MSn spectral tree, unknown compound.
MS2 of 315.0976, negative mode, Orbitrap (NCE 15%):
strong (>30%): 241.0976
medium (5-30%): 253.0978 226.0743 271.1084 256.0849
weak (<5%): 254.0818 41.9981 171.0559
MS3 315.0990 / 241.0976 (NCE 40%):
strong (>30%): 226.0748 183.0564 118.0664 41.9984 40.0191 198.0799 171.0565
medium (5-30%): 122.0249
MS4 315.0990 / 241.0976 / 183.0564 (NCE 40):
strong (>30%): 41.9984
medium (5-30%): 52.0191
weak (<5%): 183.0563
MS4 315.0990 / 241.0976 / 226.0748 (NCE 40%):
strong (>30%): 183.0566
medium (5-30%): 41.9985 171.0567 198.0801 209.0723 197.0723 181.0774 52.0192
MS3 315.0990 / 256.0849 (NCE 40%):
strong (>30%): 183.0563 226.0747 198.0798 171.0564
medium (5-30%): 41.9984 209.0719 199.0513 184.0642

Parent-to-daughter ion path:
C16H15N2O5-, minus C2H2O3 gives C14H13N2O2-, minus C3H6O gives C11H7N2O-
C16H15N2O5-, minus C2H2O3 gives C14H13N2O2-, minus CH3 gives C13H10N2O2-
C16H15N2O5-, minus C2H3O2 gives C14H12N2O3-
ADDUCT	[M-H]-
FORMULA	C16H16N2O5
SMILES	CC(NC(=O)c1noc2c1COCC2)(C(=O)O)c1ccccc1
